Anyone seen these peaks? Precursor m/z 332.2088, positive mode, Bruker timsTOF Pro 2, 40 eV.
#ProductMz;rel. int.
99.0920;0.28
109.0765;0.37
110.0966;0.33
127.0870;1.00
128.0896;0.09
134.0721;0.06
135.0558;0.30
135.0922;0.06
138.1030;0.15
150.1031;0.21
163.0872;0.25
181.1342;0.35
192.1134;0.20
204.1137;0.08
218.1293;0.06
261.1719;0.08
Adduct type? [M+H]+
Possible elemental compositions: C9H27ClFN9O (+1.2 ppm), C17H25N5O2 (+2.1 ppm), C15H30N3O3P (-2.9 ppm), C12H23F2N9 (-8.8 ppm), C15H24F3N5 (+9.5 ppm); 16 CHNOPSFCl formulas within 10 ppm
So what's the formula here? C17H25N5O2
Total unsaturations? 8
Structural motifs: amide; lactam; tertiary amine; piperidine; pyrazole
SMILES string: CN1CCC(N2CCC(NC(=O)c3cc4n(n3)CCC4)CC2)C1=O
